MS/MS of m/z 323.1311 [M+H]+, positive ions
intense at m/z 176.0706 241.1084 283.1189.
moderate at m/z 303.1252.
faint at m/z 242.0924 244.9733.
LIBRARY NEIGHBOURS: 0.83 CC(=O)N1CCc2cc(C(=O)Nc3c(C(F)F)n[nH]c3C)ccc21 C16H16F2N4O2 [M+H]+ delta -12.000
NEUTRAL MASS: 322.1241
CANDIDATE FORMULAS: C20H19ClN2 (+0.5 ppm), C15H24F2OS2 (+0.5 ppm), C12H20ClF5N2 (+1.0 ppm), C15H16F2N4O2 (-1.0 ppm), C11H23N4O3PS (+3.0 ppm); 27 CHNOPSFCl formulas within 5 ppm
FORMULA: C15H16F2N4O2
FRAGMENTS: 303.1252 C15H16FN4O2+; 283.1189 C15H15N4O2+; 241.1084 C13H13N4O+; 176.0706 C10H10NO2+
RDBE: 9
NAME: N-[5-(difluoromethyl)-1-methyl-1H-pyrazol-4-yl]-3-acetamido-4-methylbenzamide
SMILES: N(C(=O)c1ccc(C)c(NC(C)=O)c1)c1cnn(C)c1C(F)F
INSTRUMENT: Orbitrap ID-X
COLLISION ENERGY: NCE 20
